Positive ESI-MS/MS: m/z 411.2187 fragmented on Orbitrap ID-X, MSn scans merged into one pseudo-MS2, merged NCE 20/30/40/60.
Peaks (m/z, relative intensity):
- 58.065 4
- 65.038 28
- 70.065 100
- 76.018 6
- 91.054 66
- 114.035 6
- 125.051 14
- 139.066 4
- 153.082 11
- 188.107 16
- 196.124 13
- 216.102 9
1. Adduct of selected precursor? [M+H]+
2. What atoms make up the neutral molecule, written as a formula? C23H27FN4O2
3. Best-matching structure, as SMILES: O=C(Cc1ccccc1)N1CCCC1C(=O)N1CCCN(c2ncccc2F)CC1
